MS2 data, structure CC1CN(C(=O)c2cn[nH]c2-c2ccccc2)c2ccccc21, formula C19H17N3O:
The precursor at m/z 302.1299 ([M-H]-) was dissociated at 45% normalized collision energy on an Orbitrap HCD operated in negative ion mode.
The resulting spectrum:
TALL (30-100%): 130.066 [C9H8N-], 132.081 [C9H10N-] | MEDIUM (5-30%): 114.047 [C9H6-], 142.053 [C9H6N2-], 170.048 [C10H6N2O-], 171.056 [C10H7N2O-], 302.129 [C19H16N3O-] | SHORT (0-5%): 65.998
